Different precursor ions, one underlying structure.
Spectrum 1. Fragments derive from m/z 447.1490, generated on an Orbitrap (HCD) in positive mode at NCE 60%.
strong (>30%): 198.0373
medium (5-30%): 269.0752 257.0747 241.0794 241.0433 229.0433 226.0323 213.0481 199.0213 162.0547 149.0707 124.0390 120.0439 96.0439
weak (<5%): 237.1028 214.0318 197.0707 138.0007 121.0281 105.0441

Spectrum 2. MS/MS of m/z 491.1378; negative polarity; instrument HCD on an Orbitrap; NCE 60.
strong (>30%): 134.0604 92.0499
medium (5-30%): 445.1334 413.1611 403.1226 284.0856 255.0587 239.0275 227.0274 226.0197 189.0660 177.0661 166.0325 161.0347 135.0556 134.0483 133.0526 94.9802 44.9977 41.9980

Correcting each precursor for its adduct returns 446.1417 from 447.1490 as [M+H]+, 446.1396 from 491.1378 as [M+HCOO]-.
formula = C24H22N4O3S
fragments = from the [M+H]+ precursor, 269.0752 C15H13N2OS+; 241.0433 C13H9N2OS+; 198.0373 C12H8NS+; 149.0707 C8H9N2O+; 120.0439 C7H6NO+
smiles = CCN1C(=O)c2cccnc2Sc2cc(CNC(=O)c3ccc(NC(C)=O)cc3)ccc21
name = 4-ACETAMIDO-N-[(6-ETHYL-5-OXO-5,6-DIHYDROPYRIDO[2,3-B][1,5]BENZOTHIAZEPIN-9-YL)METHYL]BENZAMIDE
